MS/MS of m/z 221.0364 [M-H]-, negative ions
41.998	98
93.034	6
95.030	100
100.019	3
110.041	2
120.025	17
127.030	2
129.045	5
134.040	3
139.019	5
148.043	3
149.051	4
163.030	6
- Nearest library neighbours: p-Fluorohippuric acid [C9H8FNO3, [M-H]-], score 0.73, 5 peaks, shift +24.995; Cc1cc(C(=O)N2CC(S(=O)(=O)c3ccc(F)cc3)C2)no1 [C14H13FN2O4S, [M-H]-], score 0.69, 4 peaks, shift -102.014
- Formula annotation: C10H7FN2O3
- Main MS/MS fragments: 163.030 C8H4FN2O-, 149.051 C8H6FN2-, 129.045 C8H5N2-, 41.998 CNO-
- Predicted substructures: carboxylic acid; benzene ring; pyrimidine; aryl fluoride
- Can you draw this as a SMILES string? O=C(O)Cn1cnc2ccc(F)cc2c1=O
- Which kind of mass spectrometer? Orbitrap ID-X
- Which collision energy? 60% (normalized)
